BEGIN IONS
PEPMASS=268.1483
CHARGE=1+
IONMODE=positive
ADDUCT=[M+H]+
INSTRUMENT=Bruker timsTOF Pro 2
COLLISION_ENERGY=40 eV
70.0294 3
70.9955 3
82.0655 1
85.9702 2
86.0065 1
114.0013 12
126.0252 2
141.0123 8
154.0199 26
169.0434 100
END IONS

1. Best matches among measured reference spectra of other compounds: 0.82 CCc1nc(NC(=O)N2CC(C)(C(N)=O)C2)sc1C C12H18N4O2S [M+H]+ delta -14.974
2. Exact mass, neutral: 267.1405
3. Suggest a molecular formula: C13H21N3OS
4. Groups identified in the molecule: urea; thiazole
5. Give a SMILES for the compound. C=C(C)CN(CC)C(=O)Nc1sc(CC)nc1C
